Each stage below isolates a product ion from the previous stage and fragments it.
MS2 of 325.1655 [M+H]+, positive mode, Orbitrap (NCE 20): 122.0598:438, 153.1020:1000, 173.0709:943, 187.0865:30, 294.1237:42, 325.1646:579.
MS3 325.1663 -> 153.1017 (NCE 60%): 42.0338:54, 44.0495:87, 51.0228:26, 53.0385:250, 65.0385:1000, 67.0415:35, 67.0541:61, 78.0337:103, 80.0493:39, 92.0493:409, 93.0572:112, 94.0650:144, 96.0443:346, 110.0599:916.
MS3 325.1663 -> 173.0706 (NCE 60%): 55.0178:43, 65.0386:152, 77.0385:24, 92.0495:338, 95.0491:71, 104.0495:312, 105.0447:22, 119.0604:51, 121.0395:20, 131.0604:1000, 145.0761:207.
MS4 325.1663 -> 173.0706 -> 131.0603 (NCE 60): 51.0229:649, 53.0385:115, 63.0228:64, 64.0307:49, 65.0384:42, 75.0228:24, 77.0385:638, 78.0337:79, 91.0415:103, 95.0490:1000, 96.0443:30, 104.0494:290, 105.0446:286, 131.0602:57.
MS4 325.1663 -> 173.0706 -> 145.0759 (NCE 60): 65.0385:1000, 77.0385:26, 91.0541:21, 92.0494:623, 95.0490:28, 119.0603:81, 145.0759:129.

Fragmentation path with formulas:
C18H21N4O2+ -(C10H8N2O)-> C8H13N2O+
C18H21N4O2+ -(C8H12N2O)-> C10H9N2O+ -(C2H2O)-> C8H7N2+
C18H21N4O2+ -(C8H12N2O)-> C10H9N2O+ -(CO)-> C9H9N2+
{"formula": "C18H20N4O2", "smiles": "COc1ncccc1CN(C)C(=O)CCc1nc2ccccc2[nH]1", "name": "3-(1H-1,3-BENZODIAZOL-2-YL)-N-[(2-METHOXYPYRIDIN-3-YL)METHYL]-N-METHYLPROPANAMIDE"}
